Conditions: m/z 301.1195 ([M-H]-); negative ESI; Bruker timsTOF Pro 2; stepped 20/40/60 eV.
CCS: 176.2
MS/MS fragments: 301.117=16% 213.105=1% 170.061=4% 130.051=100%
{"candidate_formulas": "C16H18N2O4 (+0.4 ppm), C14H20F2N2OS (+1.1 ppm), C11H21F3N2O2S (-2.7 ppm), C11H19ClN6O2 (+3.2 ppm); 41 CHNOPSFCl formulas within 10 ppm", "formula": "C16H18N2O4", "fragments": "170.061 C11H8NO-; 130.051 C5H8NO3-", "smiles": "Cc1cccc2[nH]cc(CC(=O)N3CCOC(C(=O)O)C3)c12"}
